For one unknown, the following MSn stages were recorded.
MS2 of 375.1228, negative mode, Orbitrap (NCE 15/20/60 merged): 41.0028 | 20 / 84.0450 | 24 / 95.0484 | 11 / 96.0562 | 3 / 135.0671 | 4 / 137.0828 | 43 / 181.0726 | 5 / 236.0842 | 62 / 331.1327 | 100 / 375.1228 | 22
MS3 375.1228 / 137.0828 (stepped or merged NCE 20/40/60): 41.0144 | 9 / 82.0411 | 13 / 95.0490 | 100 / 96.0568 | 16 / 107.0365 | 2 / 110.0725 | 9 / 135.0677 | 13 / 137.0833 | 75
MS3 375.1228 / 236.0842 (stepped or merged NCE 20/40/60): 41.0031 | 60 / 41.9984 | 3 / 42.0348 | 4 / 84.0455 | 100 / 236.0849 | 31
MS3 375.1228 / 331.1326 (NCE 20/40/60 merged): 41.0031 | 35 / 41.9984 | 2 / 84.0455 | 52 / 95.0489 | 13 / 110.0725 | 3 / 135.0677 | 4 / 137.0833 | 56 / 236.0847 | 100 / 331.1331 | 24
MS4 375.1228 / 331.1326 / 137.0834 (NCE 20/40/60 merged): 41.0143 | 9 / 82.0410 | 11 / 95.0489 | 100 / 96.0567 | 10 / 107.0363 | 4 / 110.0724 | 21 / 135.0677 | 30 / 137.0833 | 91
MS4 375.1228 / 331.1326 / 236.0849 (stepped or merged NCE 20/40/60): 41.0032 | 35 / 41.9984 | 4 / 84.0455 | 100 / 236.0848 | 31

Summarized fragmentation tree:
C18H20ClN4O3-, minus C12H11ClO3 gives C6H9N4-
C18H20ClN4O3-, minus C5H5N3O2 gives C13H15ClNO-
C18H20ClN4O3-, minus CO2 gives C17H20ClN4O-, minus C11H11ClO gives C6H9N4-
C18H20ClN4O3-, minus CO2 gives C17H20ClN4O-, minus C4H5N3 gives C13H15ClNO-
{"adduct": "[M-H]-", "formula": "C18H21ClN4O3", "smiles": "Cc1nnc2n1CC(C(=O)O)N(C(=O)CC(C)Cc1ccc(Cl)cc1)C2"}
